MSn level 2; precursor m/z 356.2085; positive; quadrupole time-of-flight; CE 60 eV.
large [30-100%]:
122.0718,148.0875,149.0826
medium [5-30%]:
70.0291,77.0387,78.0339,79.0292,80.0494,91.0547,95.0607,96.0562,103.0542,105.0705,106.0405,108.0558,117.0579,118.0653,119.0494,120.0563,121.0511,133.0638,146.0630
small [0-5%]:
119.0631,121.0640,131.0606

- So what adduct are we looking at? [M+H]+
- Neutral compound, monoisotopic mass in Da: 355.2008
- Annotate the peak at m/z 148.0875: C8H10N3+
- Which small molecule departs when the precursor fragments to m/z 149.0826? C12H17NO2
- what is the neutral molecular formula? C19H25N5O2
- Sum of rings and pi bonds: 10
- Translate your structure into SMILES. CCOCc1ccccc1CNC(=O)N1CCN(c2ncccn2)CC1
